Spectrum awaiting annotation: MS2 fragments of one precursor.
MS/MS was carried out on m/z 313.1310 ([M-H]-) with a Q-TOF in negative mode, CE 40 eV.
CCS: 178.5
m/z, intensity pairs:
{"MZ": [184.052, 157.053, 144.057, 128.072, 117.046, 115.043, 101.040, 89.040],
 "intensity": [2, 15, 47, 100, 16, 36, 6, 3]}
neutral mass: 314.1379
precursor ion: C16H17N4O3-
fragments: 144.057 C8H6N3-; 128.072 C6H10NO2-
formula: C16H18N4O3
rdbe: 10
groups: carboxylic acid, amide, benzene ring, pyrrolidine
smiles: CC1(C(=O)O)CCCN1C(=O)Cn1cc(-c2ccccc2)nn1
